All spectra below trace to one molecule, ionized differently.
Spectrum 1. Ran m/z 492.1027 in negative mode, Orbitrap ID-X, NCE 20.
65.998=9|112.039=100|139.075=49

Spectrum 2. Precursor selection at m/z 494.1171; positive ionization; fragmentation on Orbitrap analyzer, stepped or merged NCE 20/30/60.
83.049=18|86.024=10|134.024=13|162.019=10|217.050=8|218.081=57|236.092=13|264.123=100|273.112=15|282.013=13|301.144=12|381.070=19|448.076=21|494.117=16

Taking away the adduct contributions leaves 493.1100 from 492.1027 as [M-H]-; 493.1098 from 494.1171 as [M+H]+.
1. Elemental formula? C23H28BrNO6
2. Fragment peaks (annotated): from the [M-H]- precursor, 65.998 C3NO-
3. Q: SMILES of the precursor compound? CCOc1cc(C2C(C(=O)OCC)=C(N)OC3=C2C(=O)CC(C)(C)C3)cc(Br)c1OC
